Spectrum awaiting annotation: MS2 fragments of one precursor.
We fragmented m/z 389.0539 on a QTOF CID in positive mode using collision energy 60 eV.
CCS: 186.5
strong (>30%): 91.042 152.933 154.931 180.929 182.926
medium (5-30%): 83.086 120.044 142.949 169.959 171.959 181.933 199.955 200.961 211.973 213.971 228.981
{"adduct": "[M+H]+", "precursor_ion": "C15H22BrN2O3S+", "fragments": "180.929 C7H2BrO+, 152.933 C6H2Br+, 91.042 C6H5N+", "formula": "C15H21BrN2O3S", "rdbe": "6", "smiles": "CN(C)S(=O)(=O)c1cc(C(=O)NC2CCCCC2)ccc1Br"}
